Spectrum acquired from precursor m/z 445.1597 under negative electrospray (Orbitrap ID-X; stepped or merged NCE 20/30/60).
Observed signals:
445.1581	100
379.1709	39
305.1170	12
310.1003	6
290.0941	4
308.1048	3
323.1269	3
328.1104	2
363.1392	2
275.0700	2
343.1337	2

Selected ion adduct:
[M+Cl]-
Predicted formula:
C22H28F2O5
What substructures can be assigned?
ketone; alcohol; steroid-type tetracycle
Suggested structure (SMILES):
CC1CC2C3CC(F)C4=CC(=O)C=CC4(C)C3(F)C(O)CC2(C)C1(O)C(=O)CO
